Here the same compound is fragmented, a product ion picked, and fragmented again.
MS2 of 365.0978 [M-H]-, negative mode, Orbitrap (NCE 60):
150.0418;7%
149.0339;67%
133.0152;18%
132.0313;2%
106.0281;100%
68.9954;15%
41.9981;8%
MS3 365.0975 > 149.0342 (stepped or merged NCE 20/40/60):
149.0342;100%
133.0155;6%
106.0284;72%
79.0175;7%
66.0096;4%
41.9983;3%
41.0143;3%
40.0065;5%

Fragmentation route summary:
C15H12F3N6O2- -(C10H9F3NO)-> C5H3N5O-
1. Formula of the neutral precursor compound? C15H13F3N6O2
2. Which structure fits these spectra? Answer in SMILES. Nc1nc(OCc2ccc(CNC(=O)C(F)(F)F)cc2)c2[nH]cnc2n1
